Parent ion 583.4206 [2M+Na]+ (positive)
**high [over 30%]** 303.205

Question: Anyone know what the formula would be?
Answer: C16H28N2O2
Question: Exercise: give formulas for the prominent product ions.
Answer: 303.205 C16H28N2NaO2+
Question: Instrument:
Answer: Bruker timsTOF Pro 2
Question: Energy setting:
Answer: 40 eV
Question: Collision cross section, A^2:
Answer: 249.6
